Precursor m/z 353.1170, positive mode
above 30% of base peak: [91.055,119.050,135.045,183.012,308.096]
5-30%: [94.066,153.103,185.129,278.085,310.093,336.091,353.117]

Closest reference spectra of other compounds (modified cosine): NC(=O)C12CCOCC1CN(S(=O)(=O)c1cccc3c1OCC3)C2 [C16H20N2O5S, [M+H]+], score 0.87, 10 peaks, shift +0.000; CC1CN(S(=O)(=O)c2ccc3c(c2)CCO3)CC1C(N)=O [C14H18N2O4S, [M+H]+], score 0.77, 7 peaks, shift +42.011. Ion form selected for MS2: [M+H]+. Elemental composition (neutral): C16H20N2O5S. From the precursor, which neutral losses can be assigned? CH3NO (formamide (or NH3 + CO)) to 308.096. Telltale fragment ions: 91.055 = benzyl/tropylium. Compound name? (3aR,7aR)-2-(2,3-dihydro-1-benzofuran-5-sulfonyl)-octahydropyrano[3,4-c]pyrrole-7a-carboxamide. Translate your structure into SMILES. NC(=O)C12CCOCC1CN(S(=O)(=O)c1ccc3c(c1)CCO3)C2. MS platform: Bruker timsTOF Pro 2. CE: stepped 20/40/60 eV. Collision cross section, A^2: 177.4.
